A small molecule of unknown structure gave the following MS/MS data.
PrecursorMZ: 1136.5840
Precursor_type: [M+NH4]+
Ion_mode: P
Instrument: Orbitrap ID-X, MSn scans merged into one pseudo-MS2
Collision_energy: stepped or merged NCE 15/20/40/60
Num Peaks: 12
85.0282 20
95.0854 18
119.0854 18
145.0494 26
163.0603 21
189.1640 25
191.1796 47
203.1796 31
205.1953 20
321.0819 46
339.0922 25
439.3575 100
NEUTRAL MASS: 1118.5509
PRECURSOR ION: C54H90NO24+
FRAGMENTS: 163.0603 C6H11O5+, 145.0494 C6H9O4+, 85.0282 C4H5O2+
FORMULA: C54H86O24
RDBE: 12
CLASS: Prenol lipids / Terpene glycosides
NP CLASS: Terpenoids / Triterpenoids
GROUPS: carboxylic acid; ester; alcohol; glycoside
SMILES: CC1(C)CCC2(C(=O)OC3OC(CO)C(O)C(O)C3O)CCC3(C)C(=CCC4C5(C)CCC(OC6OC(C(=O)O)C(OC7OC(CO)C(O)C(O)C7O)C(O)C6OC6OC(CO)C(O)C(O)C6O)C(C)(C)C5CCC43C)C2C1
REPORTED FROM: Polyscias fruticosa
